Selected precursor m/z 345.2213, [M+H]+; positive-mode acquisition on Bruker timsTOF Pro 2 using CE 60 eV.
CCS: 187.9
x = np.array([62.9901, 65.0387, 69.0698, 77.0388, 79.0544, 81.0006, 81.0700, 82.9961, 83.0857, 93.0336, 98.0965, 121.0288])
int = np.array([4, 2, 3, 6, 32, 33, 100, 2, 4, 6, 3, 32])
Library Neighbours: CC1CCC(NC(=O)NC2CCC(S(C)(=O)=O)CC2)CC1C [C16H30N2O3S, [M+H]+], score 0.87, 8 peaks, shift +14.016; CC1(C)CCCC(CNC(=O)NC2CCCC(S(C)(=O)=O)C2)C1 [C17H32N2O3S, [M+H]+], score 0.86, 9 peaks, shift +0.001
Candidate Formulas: C17H29F5O (+0.5 ppm), C17H32N2O3S (+1.9 ppm), C14H30F2N2O5 (+5.1 ppm); 26 CHNOPSFCl formulas within 10 ppm
Formula: C17H32N2O3S
Fragments: 93.0336 C6H5O+; 81.0700 C6H9+; 81.0006 CH5O2S+; 79.0544 C6H7+; 77.0388 C6H5+
Groups: sulfone; urea
Name: 3-[(2-ethylcyclohexyl)methyl]-1-[(1s,4s)-4-methanesulfonylcyclohexyl]urea
Smiles: CCC1CCCCC1CNC(=O)NC1CCC(S(C)(=O)=O)CC1
